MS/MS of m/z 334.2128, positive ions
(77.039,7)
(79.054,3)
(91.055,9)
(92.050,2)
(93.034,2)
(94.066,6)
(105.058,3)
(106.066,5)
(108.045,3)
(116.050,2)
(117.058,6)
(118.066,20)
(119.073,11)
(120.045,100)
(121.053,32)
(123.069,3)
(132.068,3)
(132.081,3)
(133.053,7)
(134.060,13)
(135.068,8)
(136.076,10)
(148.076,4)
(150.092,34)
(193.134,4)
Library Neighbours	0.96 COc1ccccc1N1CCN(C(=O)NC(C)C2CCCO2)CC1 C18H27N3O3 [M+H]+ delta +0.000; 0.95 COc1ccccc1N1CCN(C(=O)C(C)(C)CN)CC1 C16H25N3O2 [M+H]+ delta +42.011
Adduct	[M+H]+
Formula	C18H27N3O3
Precursor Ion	C18H28N3O3+
Diagnostic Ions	77.039 = phenyl
Smiles	c1ccc(N2CCN(C(=O)NC3CCOC3(C)C)CC2)c(OC)c1
Name	N-(2,2-dimethyloxolan-3-yl)-4-(2-methoxyphenyl)piperazine-1-carboxamide
Instrument	Bruker timsTOF Pro 2
Collision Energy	60 eV
Ccs	185.0
